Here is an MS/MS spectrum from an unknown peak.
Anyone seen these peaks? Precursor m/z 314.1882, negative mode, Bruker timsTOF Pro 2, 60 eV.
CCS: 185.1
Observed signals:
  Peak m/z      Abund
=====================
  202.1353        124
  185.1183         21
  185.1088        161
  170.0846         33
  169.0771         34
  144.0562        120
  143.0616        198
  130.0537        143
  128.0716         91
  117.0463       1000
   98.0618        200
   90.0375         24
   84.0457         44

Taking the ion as [M-H]-, the neutral mass is 314.1882 + 1.0073 = 315.1955 Da.
Candidates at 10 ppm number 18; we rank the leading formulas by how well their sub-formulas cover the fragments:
C18H25N3O2 +2.5 ppm, 98%
C11H22FN9O +7.4 ppm, 78%
C13H23F2N7 -9.0 ppm, 59%
C11H25N9S +0.4 ppm, 53%
Fragment-based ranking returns C18H25N3O2; error = +2.5 ppm, RDBE = 8.
Identify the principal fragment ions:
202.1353 C12H16N3-, loss of C6H8O2
185.1088 C12H13N2-, loss of C6H11NO2
144.0562 C8H6N3-, loss of C10H18O2
143.0616 C9H7N2-, loss of C9H17NO2
130.0537 C8H6N2-, loss of C10H18NO2
128.0716 C6H10NO2-, loss of C12H14N2
117.0463 C7H5N2-, loss of C11H19NO2
98.0618 C5H8NO-, loss of C13H16N2O
84.0457 C4H6NO-, loss of C14H18N2O
Cleavage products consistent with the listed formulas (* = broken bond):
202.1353 *NC(CC(C)C)c1nc2ccccc2[nH]1
185.1088 *C(CC(C)C)c1nc2ccccc2[nH]1
144.0562 *NC(*)c1nc2ccccc2[nH]1
143.0616 *CC(*)c1nc2ccccc2[nH]1
The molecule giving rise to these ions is CC(C)CC(NC(=O)C1COC(C)C1)c1nc2ccccc2[nH]1 (C18H25N3O2).
